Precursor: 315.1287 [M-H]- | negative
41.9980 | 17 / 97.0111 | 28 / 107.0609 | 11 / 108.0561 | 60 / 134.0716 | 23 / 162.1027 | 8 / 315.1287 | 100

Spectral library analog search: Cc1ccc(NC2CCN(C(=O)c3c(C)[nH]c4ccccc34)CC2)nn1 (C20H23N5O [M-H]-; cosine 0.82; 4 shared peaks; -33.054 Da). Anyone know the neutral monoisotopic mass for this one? 316.1358. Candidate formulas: C16H20N4OS (+0.6 ppm), C14H22FN2O3P (+2.4 ppm), C13H27ClFO3P (-3.4 ppm), C13H18F2N4O3 (+4.0 ppm); 22 CHNOPSFCl formulas within 5 ppm. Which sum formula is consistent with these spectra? C16H20N4OS. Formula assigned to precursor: C16H19N4OS-. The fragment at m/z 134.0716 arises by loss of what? C9H11NOS. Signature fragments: 41.9980 = cyanate. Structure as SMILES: Cc1csc(C(=O)N2CCC(Nc3cc(C)ncn3)CC2)c1. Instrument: Orbitrap ID-X. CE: merged NCE 20/45/60.
